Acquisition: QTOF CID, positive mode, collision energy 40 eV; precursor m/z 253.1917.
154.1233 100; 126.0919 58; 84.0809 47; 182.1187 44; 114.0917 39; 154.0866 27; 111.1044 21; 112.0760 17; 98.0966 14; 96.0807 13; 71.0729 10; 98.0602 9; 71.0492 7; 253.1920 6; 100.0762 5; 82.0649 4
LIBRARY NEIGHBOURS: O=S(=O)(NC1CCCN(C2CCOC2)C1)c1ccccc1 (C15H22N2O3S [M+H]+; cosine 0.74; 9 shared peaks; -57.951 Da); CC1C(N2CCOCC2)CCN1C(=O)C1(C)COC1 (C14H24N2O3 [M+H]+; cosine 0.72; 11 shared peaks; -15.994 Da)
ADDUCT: [M+H]+
FORMULA: C14H24N2O2
DIAGNOSTIC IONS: 84.0809 = tetrahydropyridinium (piperidine type)
SMILES: C1COCC1N1CCCC(C(=O)NCC2CC2)C1
